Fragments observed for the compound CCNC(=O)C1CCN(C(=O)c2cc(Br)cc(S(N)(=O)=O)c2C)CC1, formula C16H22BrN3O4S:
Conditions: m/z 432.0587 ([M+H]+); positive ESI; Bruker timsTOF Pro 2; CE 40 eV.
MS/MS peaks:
mz: [275.933, 258.906, 194.945, 359.004, 278.016, 199.972, 166.950, 230.910]
intensity: [100, 17, 17, 4, 3, 3, 3, 2]
ion: ["C8H7BrNO3S+", "C8H4BrO3S+", "C8H4BrO+", "C13H16BrN2O3S+", null, null, "C7H4Br+", "C7H4BrO2S+"]
Ion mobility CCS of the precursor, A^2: 194.6
